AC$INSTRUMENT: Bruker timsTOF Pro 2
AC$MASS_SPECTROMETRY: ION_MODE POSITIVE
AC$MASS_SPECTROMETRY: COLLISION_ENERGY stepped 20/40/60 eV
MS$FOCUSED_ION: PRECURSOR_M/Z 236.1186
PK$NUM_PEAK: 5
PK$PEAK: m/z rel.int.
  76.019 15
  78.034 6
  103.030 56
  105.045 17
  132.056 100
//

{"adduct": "[M+H]+", "neutral_mass": "235.1109", "candidate_formulas": "C15H13N3 (+1.6 ppm), C7H17N5O2S (+4.4 ppm), C9H15F2N3O2 (-8.1 ppm); 6 CHNOPSFCl formulas within 10 ppm", "formula": "C15H13N3", "fragments": "132.056 C7H6N3+, 105.045 C6H5N2+, 103.030 C6H3N2+, 78.034 C5H4N+, 76.019 C5H2N+", "smiles": "N#Cc1ccc(N2CCC2c2ccccc2)nc1", "name": "6-(2-phenylazetidin-1-yl)pyridine-3-carbonitrile"}
